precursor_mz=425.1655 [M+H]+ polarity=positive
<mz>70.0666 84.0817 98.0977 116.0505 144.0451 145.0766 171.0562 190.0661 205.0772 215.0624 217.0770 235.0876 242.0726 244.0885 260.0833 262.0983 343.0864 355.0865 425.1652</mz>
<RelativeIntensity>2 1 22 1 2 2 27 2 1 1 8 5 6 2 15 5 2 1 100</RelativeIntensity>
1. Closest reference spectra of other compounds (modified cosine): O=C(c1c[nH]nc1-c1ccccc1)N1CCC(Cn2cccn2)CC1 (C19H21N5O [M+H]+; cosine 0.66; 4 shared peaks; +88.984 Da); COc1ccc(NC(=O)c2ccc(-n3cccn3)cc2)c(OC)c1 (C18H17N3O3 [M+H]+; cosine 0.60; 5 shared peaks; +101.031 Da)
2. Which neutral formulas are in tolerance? C24H25ClF4 (+0.3 ppm), C22H24N4O3S (+3.1 ppm), C17H31Cl2N4O2P (+4.8 ppm), C21H23F3N2O4 (-6.5 ppm); 193 CHNOPSFCl formulas within 10 ppm
3. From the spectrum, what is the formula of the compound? C22H24N4O3S
4. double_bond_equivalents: 13
5. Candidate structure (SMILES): O=C(Nc1cccc(S(=O)(=O)N2CCCCCC2)c1)c1cnn(-c2ccccc2)c1
6. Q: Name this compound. N-[3-(azepane-1-sulfonyl)phenyl]-1-phenyl-1H-pyrazole-4-carboxamide
7. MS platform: Bruker timsTOF Pro 2
8. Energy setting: 20/40/60 eV combined
9. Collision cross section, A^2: 204.4
